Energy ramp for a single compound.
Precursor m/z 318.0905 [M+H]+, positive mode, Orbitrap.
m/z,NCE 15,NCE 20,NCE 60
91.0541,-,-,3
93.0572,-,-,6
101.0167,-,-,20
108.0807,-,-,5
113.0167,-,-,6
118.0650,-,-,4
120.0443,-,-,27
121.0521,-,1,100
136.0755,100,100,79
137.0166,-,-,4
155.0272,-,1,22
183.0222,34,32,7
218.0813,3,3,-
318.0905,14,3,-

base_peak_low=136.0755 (C8H10NO+); base_peak_high=121.0521 (C7H7NO+)
FORMULA	C15H15N3O3S
SMILES	c1ccc(N2CC(C(=O)Nc3nccs3)CC2=O)c(OC)c1
NAME	1-(2-methoxyphenyl)-5-oxo-N-(1,3-thiazol-2-yl)-3-pyrrolidinecarboxamide
